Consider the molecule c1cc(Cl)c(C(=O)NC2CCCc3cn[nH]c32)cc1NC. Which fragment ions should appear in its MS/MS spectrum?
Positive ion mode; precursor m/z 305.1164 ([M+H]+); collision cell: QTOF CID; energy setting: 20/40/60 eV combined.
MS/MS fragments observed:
Big peaks (30-100%): 121.0767
Mid-size peaks (5-30%): 94.0658, 185.0480
Small peaks (0-5%): 77.0397, 80.0504, 104.0505, 140.0265, 168.0214
